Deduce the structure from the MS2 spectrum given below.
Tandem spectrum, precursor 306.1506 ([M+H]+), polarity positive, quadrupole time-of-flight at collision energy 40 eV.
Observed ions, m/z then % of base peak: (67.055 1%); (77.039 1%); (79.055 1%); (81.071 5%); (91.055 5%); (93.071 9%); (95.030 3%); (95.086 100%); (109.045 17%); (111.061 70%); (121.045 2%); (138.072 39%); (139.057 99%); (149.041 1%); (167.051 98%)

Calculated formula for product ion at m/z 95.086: C7H11+
Product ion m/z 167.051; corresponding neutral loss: C8H13NO
Which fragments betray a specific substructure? 109.045 = fluorobenzyl
Formula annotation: C17H20FNO3
Elucidated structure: Cc1cc(C(NC(=O)CC2=CCCCC2)C(=O)O)ccc1F
